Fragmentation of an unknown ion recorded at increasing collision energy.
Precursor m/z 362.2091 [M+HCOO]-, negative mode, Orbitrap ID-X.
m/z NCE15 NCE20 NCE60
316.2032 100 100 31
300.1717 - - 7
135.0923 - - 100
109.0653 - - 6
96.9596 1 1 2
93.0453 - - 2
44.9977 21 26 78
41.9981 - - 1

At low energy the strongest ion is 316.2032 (C18H26N3O2-), but at high energy 135.0923 (C8H11N2-) outgrows it.
fragments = 316.2032 C18H26N3O2-, 135.0923 C8H11N2-
formula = C18H27N3O2
smiles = CC(C)c1cncc(NC(=O)C2CCC(C(=O)N(C)C)CC2)c1
